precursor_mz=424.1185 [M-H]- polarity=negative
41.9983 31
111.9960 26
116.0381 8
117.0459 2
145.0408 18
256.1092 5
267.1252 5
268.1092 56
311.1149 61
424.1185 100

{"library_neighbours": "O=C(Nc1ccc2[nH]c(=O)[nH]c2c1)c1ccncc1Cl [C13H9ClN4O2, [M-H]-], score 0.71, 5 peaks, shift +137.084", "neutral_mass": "425.1255", "formula": "C21H20ClN5O3", "precursor_ion": "C21H19ClN5O3-", "smiles": "O=C(NCC1CCCN(C(=O)c2n[nH]c3ccccc3c2=O)C1)c1ccncc1Cl", "instrument": "Orbitrap ID-X, MSn scans merged into one pseudo-MS2", "collision_energy": "merged NCE 20/40/45/60"}
